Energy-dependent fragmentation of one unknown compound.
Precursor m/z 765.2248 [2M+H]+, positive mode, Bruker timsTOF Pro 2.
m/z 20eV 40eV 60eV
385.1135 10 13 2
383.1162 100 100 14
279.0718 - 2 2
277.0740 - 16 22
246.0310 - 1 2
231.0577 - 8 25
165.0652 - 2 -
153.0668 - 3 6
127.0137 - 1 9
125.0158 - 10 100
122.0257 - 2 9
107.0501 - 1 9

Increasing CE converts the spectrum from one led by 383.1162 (C21H20ClN2O3+) to one led by 125.0158 (C7H6Cl+).
{"fragments": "383.1162 C21H20ClN2O3+, 277.0740 C14H14ClN2O2+, 125.0158 C7H6Cl+", "formula": "C21H19ClN2O3", "smiles": "CN(Cc1ccc(O)cc1)C(=O)c1ccc(=O)n(Cc2ccccc2Cl)c1"}
